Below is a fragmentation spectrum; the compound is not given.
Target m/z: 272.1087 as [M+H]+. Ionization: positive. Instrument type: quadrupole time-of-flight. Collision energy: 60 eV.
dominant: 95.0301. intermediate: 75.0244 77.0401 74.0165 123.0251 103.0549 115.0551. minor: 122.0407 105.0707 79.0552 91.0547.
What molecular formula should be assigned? C16H14FNO2. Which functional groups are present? amide; benzene ring; aryl fluoride. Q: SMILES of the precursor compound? O=C(NC1(c2ccccc2)COC1)c1cccc(F)c1.
